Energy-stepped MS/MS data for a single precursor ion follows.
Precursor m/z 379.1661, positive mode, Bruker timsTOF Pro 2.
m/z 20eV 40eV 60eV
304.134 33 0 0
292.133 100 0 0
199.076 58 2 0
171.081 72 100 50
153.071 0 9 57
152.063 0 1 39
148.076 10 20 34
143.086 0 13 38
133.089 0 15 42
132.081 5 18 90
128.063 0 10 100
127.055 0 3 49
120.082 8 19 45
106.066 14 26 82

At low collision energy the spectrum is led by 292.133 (C19H18NO2+); at high energy, 128.063 (C10H8+) takes over.
ADDUCT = [M+H]+
FRAGMENTS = 304.134 C20H18NO2+, 292.133 C19H18NO2+, 199.076 C13H11O2+, 171.081 C12H11O+, 153.071 C12H9+, 152.063 C12H8+, 148.076 C9H10NO+, 143.086 C11H11+
FORMULA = C22H22N2O4
SMILES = COC(=O)NCc1ccc(NC(=O)C(C)Oc2cccc3ccccc23)cc1
